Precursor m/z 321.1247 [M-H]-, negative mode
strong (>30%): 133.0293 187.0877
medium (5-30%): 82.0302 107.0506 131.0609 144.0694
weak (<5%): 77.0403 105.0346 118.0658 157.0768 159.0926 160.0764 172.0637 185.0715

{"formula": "C19H18N2O3", "smiles": "Cc1coc(-c2ccc(C)c(NC(=O)Cc3ccccc3O)c2)n1", "instrument": "Bruker timsTOF Pro 2", "collision_energy": "40 eV", "ccs": "183.1"}
